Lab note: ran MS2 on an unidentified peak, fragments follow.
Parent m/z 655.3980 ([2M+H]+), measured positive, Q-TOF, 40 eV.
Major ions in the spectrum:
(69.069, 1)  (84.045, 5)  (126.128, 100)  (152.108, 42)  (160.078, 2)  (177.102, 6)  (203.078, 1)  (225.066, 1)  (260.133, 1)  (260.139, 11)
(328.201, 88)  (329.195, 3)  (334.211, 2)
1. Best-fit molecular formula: C19H25N3O2
2. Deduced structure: O=C1CC(CNC(=O)N(C2CCCC2)C2CC2)c2ccccc2N1
3. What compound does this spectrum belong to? 3-cyclopentyl-3-cyclopropyl-1-[(2-oxo-1,2,3,4-tetrahydroquinolin-4-yl)methyl]urea
